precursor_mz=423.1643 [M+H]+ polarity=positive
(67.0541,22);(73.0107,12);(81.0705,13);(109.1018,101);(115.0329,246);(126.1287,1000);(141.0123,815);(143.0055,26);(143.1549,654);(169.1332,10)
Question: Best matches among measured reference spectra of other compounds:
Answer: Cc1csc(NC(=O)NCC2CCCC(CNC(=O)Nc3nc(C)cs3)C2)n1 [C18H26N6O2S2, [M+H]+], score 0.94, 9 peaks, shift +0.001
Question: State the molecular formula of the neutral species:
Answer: C18H26N6O2S2
Question: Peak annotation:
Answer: 143.1549 C8H19N2+; 141.0123 C5H5N2OS+; 126.1287 C8H16N+; 115.0329 C4H7N2S+; 109.1018 C8H13+
Question: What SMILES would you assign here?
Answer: Cc1cnc(NC(=O)NCC2CCCC(CNC(=O)Nc3ncc(C)s3)C2)s1
Question: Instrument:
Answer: Bruker timsTOF Pro 2
Question: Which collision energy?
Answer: 40 eV
Question: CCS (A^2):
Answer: 203.7
